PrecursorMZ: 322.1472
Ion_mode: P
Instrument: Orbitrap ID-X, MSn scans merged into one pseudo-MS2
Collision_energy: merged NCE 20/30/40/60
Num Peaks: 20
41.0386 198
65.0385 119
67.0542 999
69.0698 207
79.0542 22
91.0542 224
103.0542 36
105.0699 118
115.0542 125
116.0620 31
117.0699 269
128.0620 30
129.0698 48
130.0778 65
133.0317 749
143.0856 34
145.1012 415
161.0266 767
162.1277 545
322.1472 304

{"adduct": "[M+H]+", "formula": "C17H23NO3S", "precursor_ion": "C17H24NO3S+", "fragments": "162.1277 C11H16N+, 161.0266 C6H9O3S+, 145.1012 C11H13+, 133.0317 C5H9O2S+, 67.0542 C5H7+", "smiles": "CC1(C)c2ccccc2CCN1C(=O)C1CCS(=O)(=O)CC1"}
